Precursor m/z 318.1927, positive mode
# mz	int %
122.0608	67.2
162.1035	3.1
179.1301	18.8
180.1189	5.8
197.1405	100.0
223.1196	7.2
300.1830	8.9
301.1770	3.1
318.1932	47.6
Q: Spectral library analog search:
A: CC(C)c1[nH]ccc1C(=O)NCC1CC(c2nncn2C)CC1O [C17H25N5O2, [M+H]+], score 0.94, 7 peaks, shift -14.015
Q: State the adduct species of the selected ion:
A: [M+H]+
Q: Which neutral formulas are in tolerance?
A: C16H23N5O2 (+0.8 ppm), C13H27ClF3N3 (+2.7 ppm), C14H22F3N5 (+8.5 ppm); 15 CHNOPSFCl formulas within 10 ppm
Q: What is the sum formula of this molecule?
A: C16H23N5O2
Q: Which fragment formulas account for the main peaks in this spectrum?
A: 197.1405 C9H17N4O+; 179.1301 C9H15N4+; 122.0608 C7H8NO+
Q: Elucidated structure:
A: CCc1[nH]ccc1C(=O)NCC1CC(c2nncn2C)CC1O
Q: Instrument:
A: Bruker timsTOF Pro 2
Q: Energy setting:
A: 20 eV
Q: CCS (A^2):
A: 176.1
